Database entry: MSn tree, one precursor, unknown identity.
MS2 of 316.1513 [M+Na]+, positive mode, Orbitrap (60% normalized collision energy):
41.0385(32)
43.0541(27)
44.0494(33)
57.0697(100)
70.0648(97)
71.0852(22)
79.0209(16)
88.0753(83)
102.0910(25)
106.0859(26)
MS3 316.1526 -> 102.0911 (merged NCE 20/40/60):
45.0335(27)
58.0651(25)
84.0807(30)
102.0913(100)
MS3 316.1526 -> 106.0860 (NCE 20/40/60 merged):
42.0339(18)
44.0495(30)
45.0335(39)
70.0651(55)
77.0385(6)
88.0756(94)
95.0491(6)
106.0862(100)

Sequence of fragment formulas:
C16H23NNaO4+ -(C11H11NaO3)-> C5H12NO+
1. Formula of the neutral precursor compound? C16H23NO4
2. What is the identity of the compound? Defensamide
3. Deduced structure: CCCCCC(=O)NC(Cc1ccc(O)cc1)C(=O)OC
